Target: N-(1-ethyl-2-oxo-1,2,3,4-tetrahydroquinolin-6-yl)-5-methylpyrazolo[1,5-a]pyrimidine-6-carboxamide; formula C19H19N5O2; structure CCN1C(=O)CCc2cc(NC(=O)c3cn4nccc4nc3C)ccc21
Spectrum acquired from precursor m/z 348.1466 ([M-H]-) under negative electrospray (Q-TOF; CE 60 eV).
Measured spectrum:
+++ [over 30%]: 65.0152 / 104.0512 [C7H6N-] / 132.0570 [C7H6N3-] / 160.0640
++ [5 to 30%]: 82.0415 / 91.0307 / 92.0256 / 103.0426 [C7H5N-] / 131.0489 [C9H7O-] / 187.0496 [C10H7N2O2-]
+ [up to 5%]: 133.0664 [C9H9O-] / 157.0410 [C9H5N2O-] / 185.0352 [C10H5N2O2-]
CCS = 191.4
